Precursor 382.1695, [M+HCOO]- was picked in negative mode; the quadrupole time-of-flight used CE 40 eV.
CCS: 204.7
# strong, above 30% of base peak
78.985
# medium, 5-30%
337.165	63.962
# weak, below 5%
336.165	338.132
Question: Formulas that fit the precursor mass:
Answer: C16H21F2N5O (-0.4 ppm), C18H27NO3S (+0.4 ppm), C11H24FN7O2S (+5.0 ppm), C14H27NO8 (-7.0 ppm); 30 CHNOPSFCl formulas within 10 ppm
Question: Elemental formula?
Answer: C18H27NO3S
Question: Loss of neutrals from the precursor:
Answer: CH2O2 (formic acid from the adduct) to 336.165
Question: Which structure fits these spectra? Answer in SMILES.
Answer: c1(C(C)(C)C)ccc(C2(C(=O)NCCCS(C)(=O)=O)CC2)cc1
Question: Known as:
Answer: 1-(4-tert-butylphenyl)-N-(3-methanesulfonylpropyl)cyclopropane-1-carboxamide
